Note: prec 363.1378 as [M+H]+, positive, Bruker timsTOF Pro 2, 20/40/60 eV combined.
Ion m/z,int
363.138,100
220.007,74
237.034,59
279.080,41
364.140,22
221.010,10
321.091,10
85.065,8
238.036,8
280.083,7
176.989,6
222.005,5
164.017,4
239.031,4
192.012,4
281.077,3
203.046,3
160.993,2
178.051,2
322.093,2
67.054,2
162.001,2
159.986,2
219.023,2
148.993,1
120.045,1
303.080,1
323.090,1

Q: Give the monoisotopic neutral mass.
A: 362.1300
Q: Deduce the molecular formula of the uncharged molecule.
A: C18H22N2O4S
Q: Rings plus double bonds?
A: 9
Q: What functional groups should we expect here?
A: ester; methoxy; thioether; benzene ring; pyrimidine
Q: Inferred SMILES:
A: c1c(C(=O)OC)ccc2c(=O)n(CC3CCCO3)c(SCCC)nc12
